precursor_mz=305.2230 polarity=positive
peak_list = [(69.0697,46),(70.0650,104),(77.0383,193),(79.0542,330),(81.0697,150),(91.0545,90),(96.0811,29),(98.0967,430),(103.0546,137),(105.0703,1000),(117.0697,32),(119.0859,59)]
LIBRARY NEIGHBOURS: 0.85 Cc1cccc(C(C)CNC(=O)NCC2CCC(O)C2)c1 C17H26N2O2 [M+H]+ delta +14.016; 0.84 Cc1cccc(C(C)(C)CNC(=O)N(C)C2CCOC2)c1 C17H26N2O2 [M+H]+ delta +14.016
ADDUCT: [M+H]+
CANDIDATE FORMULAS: C11H28N8S (-0.1 ppm), C18H28N2O2 (+2.1 ppm), C16H33O3P (-3.3 ppm), C13H29ClN6 (+4.9 ppm), C11H25FN8O (+7.2 ppm); 9 CHNOPSFCl formulas within 10 ppm
FORMULA: C18H28N2O2
PRECURSOR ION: C18H29N2O2+
FRAGMENTS: 98.0967 C6H12N+, 81.0697 C6H9+, 79.0542 C6H7+, 77.0383 C6H5+, 70.0650 C4H8N+
DIAGNOSTIC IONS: 77.0383 = phenyl
SMILES: Cc1cccc(C(C)(C)CNC(=O)N2CCC(O)CC2C)c1
INSTRUMENT: Bruker timsTOF Pro 2
COLLISION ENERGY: 60 eV
CCS: 175.3
